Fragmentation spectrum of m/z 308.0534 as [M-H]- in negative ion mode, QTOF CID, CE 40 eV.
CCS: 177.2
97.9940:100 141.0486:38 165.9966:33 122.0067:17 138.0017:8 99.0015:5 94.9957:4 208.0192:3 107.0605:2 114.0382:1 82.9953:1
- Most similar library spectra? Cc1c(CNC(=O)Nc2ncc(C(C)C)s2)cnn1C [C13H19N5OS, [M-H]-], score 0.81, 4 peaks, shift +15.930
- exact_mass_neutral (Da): 309.0606
- Formula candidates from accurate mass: C13H15N3O2S2 (+0.3 ppm), C8H15F4N3OS2 (+4.6 ppm), C12H20ClNO2S2 (-5.6 ppm); 68 CHNOPSFCl formulas within 10 ppm
- Formula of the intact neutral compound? C13H15N3O2S2
- Determine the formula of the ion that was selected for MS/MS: C13H14N3O2S2-
- Fragment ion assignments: 208.0192 C8H6N3O2S-; 165.9966 C7H4NO2S-; 141.0486 C6H9N2S-; 138.0017 C6H4NOS-; 122.0067 C6H4NS-; 99.0015 C3H3N2S-; 97.9940 C3H2N2S-; 94.9957 C5H3S-
- Propose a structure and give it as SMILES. CC(C)c1cnc(NC(=O)CNC(=O)c2ccsc2)s1
